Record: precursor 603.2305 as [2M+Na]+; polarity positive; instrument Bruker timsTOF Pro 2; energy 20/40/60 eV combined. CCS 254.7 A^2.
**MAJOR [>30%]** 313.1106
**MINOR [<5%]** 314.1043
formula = C14H18N4OS
precursor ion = C28H36N8NaO2S2+
